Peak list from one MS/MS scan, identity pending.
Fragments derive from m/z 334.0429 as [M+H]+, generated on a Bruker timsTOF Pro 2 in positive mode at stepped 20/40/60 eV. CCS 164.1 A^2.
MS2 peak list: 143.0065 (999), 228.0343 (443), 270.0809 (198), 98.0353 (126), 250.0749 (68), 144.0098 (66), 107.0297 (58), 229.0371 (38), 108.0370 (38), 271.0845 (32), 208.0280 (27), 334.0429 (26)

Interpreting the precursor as [M+H]+ gives M = 334.0429 - 1.0073, i.e. 333.0356 Da.
formula_candidates=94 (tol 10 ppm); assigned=C12H13ClFN3O3S; error=+1.8 ppm; rdbe=7
Working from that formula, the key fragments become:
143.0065 C7H5ClF+, loss of C5H9N3O3S
108.0370 C7H5F+, loss of C5H9ClN3O3S
107.0297 C7H4F+, loss of C5H10ClN3O3S
98.0353 C3H4N3O+, loss of C9H10ClFO2S
Q: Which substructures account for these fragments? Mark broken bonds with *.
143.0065 *Cc1ccc(F)cc1Cl
108.0370 *Cc1ccc(F)cc1*
107.0297 *Cc1ccc(F)cc1*
98.0353 *Cn1c(*)nnc1O
These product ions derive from CCCn1c(O)nnc1S(=O)(=O)Cc1ccc(F)cc1Cl, molecular formula C12H13ClFN3O3S.
